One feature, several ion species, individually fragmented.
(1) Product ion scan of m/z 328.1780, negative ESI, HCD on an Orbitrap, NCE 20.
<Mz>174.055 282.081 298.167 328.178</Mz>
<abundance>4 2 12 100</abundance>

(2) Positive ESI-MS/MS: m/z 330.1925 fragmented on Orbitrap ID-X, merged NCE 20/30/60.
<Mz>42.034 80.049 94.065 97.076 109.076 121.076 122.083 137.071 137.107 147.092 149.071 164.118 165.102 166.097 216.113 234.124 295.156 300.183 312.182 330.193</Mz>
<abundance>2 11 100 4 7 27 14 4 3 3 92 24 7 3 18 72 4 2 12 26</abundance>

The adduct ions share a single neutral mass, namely 329.1853 from 328.1780 as [M-H]-; 329.1852 from 330.1925 as [M+H]+.
1. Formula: C17H23N5O2
2. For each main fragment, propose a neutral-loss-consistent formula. from the [M-H]- precursor, 298.167 C16H20N5O-; 174.055 C10H8NO2-
3. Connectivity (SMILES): Cc1c(C2OCCC2NC(=O)c2ccnc(N(C)C)c2)cnn1C
